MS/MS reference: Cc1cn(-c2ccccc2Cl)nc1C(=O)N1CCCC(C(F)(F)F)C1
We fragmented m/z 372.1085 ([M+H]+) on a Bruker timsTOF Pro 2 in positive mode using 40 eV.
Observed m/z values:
219.033, 100 = C11H8ClN2O+; 155.061, 6
